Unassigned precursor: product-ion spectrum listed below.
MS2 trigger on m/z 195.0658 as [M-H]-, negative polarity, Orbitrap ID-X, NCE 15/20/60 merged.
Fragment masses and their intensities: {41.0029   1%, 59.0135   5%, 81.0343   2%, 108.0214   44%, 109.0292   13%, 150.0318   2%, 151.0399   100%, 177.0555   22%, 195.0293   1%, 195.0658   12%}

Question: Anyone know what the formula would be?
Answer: C10H12O4
Question: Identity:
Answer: 1-(2,5-dihydroxyphenyl)-3-hydroxybutan-1-one
Question: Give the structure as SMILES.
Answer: CC(O)CC(=O)c1cc(O)ccc1O
